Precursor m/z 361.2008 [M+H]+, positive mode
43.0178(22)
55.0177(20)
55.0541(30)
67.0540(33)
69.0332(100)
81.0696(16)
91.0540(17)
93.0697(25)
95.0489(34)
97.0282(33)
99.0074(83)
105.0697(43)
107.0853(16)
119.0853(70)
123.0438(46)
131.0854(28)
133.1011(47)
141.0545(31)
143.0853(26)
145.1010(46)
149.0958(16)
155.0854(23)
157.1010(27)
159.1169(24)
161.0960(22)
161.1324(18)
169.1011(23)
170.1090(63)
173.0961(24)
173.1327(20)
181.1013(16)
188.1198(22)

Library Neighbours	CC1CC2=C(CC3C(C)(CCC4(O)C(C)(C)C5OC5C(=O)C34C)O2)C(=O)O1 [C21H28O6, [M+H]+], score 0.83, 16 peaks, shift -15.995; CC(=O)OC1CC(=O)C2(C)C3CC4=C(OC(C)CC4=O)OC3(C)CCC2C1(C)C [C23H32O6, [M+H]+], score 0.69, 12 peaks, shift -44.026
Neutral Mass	360.1937
Candidate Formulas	C21H28O5 (-0.4 ppm), C12H30F2N6S2 (-1.7 ppm), C16H31F3O3S (-3.0 ppm); 26 CHNOPSFCl formulas within 5 ppm
Formula	C21H28O5
Fragments	119.0853 C9H11+; 99.0074 C4H3O3+; 69.0332 C4H5O+
Class	Naphthopyrans
Groups	ketone, epoxide
Smiles	CC1CC(=O)C2=C(O1)OC1(C)CCC3C(C)(C)C4OC4C(=O)C3(C)C1C2
Instrument	Orbitrap ID-X
Collision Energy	NCE 60%
